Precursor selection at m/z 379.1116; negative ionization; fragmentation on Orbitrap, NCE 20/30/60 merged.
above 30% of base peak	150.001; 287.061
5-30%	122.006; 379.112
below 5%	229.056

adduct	[M-H]-
neutral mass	380.1195
precursor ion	C21H19N2O3S-
fragments	150.001 C7H4NOS-; 122.006 C6H4NS-
formula	C21H20N2O3S
rdbe	13
groups	amide; methoxy; thioether; benzene ring; pyridine
smiles	COc1ccc(OCC(=O)Nc2ccc(SCc3cccnc3)cc2)cc1
